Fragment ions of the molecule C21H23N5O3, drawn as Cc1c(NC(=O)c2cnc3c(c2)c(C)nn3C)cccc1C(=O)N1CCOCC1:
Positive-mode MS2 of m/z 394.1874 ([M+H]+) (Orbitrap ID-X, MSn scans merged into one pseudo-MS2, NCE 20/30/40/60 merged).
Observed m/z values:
> 30 % at m/z 160.0392 [C9H6NO2+]	174.0662 [C9H8N3O+].
5–30 % at m/z 51.0229 [C4H3+]	95.0490	104.0494 [C7H6N+]	164.0818	174.0773	307.1191 [C17H15N4O2+].
